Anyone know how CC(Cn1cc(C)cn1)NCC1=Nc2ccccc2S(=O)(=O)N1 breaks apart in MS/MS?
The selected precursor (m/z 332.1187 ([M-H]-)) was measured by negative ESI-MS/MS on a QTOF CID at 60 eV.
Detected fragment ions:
strong (>30%): 81.0461 117.0456 130.0532 194.0157
medium (5-30%): 92.0510 122.0066 210.0332 236.0502
